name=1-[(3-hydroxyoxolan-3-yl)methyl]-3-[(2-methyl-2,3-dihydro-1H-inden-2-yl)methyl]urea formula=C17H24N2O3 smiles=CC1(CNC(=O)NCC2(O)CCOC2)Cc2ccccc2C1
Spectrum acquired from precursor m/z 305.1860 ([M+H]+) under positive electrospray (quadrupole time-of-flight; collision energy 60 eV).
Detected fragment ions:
70.065=0.615, 82.065=0.653, 83.049=1.000, 91.054=0.999, 105.070=0.625, 115.054=0.584, 117.070=0.964, 128.062=0.922
